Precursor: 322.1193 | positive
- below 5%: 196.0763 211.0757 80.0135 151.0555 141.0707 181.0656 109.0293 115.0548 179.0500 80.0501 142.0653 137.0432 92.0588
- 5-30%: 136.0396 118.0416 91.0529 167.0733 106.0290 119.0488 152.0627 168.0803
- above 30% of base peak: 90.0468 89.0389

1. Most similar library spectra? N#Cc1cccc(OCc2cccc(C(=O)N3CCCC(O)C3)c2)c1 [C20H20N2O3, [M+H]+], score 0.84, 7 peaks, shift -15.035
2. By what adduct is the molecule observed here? [M+H]+
3. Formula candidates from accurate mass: C12H21Cl2N5O (-0.9 ppm), C18H15N3O3 (+2.1 ppm), C13H13F2N7O (-9.2 ppm); 52 CHNOPSFCl formulas within 10 ppm
4. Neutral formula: C18H15N3O3
5. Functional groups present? amide; benzene ring; imidazole
6. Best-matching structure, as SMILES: O=C(Nc1ccc2c(c1)OCO2)c1ccc(Cn2ccnc2)cc1
7. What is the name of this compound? N-(1,3-dioxaindan-5-yl)-4-[(1H-imidazol-1-yl)methyl]benzamide
8. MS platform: Bruker timsTOF Pro 2
9. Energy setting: 60 eV
10. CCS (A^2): 188.8
